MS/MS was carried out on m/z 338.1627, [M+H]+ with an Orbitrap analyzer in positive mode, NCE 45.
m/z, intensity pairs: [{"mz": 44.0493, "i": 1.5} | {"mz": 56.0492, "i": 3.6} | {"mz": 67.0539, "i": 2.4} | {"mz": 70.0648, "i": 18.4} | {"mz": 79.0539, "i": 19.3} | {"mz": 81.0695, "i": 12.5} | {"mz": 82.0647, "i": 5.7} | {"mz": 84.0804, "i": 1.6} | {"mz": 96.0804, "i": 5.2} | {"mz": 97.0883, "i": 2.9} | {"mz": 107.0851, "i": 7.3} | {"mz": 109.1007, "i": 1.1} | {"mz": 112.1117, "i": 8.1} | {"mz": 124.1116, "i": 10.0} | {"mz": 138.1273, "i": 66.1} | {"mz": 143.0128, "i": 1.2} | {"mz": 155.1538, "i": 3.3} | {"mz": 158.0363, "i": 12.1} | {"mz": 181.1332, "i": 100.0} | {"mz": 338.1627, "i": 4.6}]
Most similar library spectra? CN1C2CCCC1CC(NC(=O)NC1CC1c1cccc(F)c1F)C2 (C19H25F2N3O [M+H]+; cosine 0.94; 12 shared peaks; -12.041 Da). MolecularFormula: C17H24ClN3O2. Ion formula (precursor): C17H25ClN3O2+. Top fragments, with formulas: 181.1332 C10H17N2O+; 158.0363 C7H9ClNO+; 138.1273 C9H16N+; 124.1116 C8H14N+; 112.1117 C7H14N+; 81.0695 C6H9+; 79.0539 C6H7+; 70.0648 C4H8N+. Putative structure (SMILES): COc1ccc(Cl)cc1NC(=O)NC1CC2CCCC(C1)N2C.
